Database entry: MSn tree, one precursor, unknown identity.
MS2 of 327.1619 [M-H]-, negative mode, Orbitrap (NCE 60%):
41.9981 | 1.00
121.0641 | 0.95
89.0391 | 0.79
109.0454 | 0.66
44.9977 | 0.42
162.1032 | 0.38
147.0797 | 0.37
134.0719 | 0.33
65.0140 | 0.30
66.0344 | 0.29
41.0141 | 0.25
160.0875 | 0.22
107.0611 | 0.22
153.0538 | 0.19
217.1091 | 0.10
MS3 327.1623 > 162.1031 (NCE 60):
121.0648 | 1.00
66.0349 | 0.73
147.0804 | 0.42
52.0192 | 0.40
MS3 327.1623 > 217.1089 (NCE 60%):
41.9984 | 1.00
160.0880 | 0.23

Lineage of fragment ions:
C18H20FN4O- -(C9H8FNO)-> C9H12N3-
C18H20FN4O- -(C7H7F)-> C11H13N4O-
1. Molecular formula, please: C18H21FN4O
2. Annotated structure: Cc1cccc(C(=O)N2CCCC(c3n[nH]c(C4CC4)n3)C2)c1F
